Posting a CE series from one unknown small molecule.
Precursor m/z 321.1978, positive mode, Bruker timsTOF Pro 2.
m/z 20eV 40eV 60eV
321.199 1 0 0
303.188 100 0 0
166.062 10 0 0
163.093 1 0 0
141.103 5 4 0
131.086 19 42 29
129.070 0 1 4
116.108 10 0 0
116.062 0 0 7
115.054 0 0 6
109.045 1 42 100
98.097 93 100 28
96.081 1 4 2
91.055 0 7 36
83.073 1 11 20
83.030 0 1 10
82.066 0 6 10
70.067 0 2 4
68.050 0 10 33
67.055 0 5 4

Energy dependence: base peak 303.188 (C18H24FN2O+) at low CE -> 109.045 (C7H6F+) at high CE.
adduct: [M+H]+
formula: C18H25FN2O2
smiles: CN(CC(O)C1CC1)C(=O)NCC1(c2ccc(F)cc2)CCC1
